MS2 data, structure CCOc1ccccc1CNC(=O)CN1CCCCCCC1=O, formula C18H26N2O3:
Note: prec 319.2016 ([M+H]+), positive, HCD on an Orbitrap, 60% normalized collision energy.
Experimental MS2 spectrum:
+++ above 30% of base peak: 91.054, 112.112, 140.107
++ 5-30%: 44.049, 55.054, 57.070, 58.028, 70.065, 81.070, 83.085, 96.080, 105.069
